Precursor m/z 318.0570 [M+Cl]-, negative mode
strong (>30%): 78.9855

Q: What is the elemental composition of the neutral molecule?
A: C13H17NO4S
Q: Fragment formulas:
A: 78.9855 CH3O2S-
Q: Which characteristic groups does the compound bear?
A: amide, sulfone, benzene ring
Q: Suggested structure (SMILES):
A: Cc1ccc(C(=O)NC2CCOC2)cc1S(C)(=O)=O
Q: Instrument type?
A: Orbitrap ID-X
Q: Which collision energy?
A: NCE 60%
